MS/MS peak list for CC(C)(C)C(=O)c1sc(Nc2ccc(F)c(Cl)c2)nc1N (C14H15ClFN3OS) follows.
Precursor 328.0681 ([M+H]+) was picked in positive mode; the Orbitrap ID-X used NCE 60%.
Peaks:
[
(57.070;1000) C4H9+
(243.003;819)
(171.012;351)
(117.011;233)
(89.017;207)
(244.010;185) C9H8ClFN3S+
(74.006;156)
(170.004;141)
(140.053;100) C7H10NS+
(169.043;82) C7H9N2OS+
(124.075;76)
(72.998;75)
(200.981;72)
(62.006;72)
(41.039;58) C3H5+
(82.065;53)
]
